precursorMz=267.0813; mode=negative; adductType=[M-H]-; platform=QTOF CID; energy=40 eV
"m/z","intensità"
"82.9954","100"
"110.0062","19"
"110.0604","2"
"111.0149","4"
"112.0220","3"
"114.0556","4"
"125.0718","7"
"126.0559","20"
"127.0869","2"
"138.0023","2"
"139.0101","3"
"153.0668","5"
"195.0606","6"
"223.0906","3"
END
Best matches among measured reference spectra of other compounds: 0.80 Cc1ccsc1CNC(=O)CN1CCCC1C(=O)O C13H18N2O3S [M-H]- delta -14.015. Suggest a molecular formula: C12H16N2O3S. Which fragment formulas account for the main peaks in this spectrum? 195.0606 C9H11N2OS-; 153.0668 C7H9N2O2-; 126.0559 C6H8NO2-; 125.0718 C6H9N2O-; 114.0556 C5H8NO2-; 111.0149 C5H5NS-; 110.0062 C5H4NS-; 82.9954 C4H3S-. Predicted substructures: carboxylic acid, amide, tertiary amine, pyrrolidine, thiophene. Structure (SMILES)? O=C(CN1CCCC1C(=O)O)NCc1cccs1.
